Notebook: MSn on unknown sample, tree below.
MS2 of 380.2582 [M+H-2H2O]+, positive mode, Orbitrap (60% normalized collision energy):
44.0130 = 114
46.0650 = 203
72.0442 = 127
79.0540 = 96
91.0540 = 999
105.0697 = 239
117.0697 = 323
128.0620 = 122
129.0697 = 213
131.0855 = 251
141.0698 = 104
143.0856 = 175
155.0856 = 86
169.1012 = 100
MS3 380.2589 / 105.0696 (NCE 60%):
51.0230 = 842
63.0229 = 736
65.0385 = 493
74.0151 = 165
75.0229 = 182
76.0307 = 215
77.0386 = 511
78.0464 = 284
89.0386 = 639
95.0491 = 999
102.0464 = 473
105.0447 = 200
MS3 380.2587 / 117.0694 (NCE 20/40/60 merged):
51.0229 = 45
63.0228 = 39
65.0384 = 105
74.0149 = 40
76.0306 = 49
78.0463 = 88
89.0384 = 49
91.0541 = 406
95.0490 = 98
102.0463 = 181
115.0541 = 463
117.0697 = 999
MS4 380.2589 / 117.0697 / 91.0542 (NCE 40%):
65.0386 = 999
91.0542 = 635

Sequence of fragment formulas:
C25H34NO2+, minus C17H25NO2 gives C8H9+
C25H34NO2+, minus C16H25NO2 gives C9H9+, minus C2H2 gives C7H7+
Q: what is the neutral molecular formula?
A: C25H37NO4
Q: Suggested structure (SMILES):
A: CCNC(=O)CCCC=CCC1C(O)CC(O)C1C=CC(O)CCc1ccccc1
Q: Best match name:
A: Bimatoprost
